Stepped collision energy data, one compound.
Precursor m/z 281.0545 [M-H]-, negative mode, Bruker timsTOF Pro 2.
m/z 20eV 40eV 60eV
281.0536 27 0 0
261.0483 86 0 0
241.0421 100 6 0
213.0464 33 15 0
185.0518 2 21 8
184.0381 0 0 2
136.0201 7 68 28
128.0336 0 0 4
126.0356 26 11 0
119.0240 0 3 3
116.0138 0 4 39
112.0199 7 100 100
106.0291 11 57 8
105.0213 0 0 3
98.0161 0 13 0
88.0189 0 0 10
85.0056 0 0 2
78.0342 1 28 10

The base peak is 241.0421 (C13H6FN2O2-) when the collision energy is low and 112.0199 (C5H3FNO-) when it is high.
Fragments: 261.0483 C13H7F2N2O2-, 241.0421 C13H6FN2O2-, 213.0464 C12H6FN2O-, 136.0201 C7H3FNO-, 126.0356 C6H5FNO-, 116.0138 C7H2NO-, 112.0199 C5H3FNO-, 106.0291 C6H4NO-
Formula: C13H9F3N2O2
Name: N-(2,4-difluorophenyl)-2-(5-fluoro-2-oxo-1,2-dihydropyridin-1-yl)acetamide
Smiles: O=C(Cn1cc(F)ccc1=O)Nc1ccc(F)cc1F
